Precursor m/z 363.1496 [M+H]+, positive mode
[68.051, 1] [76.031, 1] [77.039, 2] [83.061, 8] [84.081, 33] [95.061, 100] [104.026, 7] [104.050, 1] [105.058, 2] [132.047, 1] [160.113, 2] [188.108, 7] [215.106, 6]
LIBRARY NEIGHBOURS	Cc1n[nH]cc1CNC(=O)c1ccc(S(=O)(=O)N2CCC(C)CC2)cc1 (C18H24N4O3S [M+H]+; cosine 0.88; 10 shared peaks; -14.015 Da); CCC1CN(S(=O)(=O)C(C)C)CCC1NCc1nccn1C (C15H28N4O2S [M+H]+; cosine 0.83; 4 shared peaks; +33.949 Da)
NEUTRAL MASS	362.1413
FORMULA	C17H22N4O3S
GROUPS	amide, sulfonamide, benzene ring, piperidine, pyrazole
SMILES	c1(C(=O)NCc2ccnn2C)ccc(S(=O)(=O)N2CCCCC2)cc1
INSTRUMENT	Bruker timsTOF Pro 2
COLLISION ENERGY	60 eV
CCS	200.4
